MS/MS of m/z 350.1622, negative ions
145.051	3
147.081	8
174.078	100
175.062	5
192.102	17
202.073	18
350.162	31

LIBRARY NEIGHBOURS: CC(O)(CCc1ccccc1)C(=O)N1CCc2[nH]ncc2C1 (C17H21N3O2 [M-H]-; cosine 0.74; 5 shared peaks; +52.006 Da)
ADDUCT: [M-H]-
NEUTRAL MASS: 351.1695
FORMULA: C19H21N5O2
FRAGMENTS: 202.073 C9H8N5O-, 192.102 C11H14NO2-, 174.078 C8H8N5-
SMILES: CC(O)(CCc1ccccc1)C(=O)NCc1nc(-c2ccccn2)n[nH]1
INSTRUMENT: Orbitrap ID-X
COLLISION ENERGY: NCE 30
